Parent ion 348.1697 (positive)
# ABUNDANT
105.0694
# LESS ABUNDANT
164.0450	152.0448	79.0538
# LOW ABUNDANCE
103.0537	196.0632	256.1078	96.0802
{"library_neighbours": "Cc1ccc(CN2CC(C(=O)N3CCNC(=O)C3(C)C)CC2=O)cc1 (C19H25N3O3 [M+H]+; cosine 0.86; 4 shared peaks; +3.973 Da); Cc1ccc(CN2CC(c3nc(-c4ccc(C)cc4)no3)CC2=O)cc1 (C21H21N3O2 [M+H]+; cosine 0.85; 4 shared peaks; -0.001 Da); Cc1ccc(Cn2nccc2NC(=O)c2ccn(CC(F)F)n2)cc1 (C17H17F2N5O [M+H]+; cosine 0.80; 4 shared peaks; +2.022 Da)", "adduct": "[M+H]+", "candidate_formulas": "C11H27F2N5OS2 (-0.2 ppm), C13H22F5N3O2 (-2.3 ppm), C21H21N3O2 (-2.7 ppm); 25 CHNOPSFCl formulas within 5 ppm", "formula": "C21H21N3O2", "precursor_ion": "C21H22N3O2+", "smiles": "N1C(=O)NC(c2ccccc2C)C2=C1CN(CCc1ccccc1)C2=O", "instrument": "Orbitrap ID-X", "collision_energy": "NCE 60%"}
